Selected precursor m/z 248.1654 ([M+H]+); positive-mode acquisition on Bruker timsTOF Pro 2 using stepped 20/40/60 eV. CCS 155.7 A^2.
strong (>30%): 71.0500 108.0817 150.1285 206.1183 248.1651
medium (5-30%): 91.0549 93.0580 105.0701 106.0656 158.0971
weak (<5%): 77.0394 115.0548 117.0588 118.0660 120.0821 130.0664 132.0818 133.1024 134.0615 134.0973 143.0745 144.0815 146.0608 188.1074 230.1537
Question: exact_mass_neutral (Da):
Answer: 247.1572
Question: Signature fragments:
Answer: 91.0549 = benzyl/tropylium
Question: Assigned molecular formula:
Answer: C15H21NO2
Question: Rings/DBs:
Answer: 6
Question: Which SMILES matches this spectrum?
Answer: Cc1cccc(C(C)C)c1NC(=O)C1CCCO1
Question: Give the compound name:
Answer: N-[2-methyl-6-(propan-2-yl)phenyl]oxolane-2-carboxamide
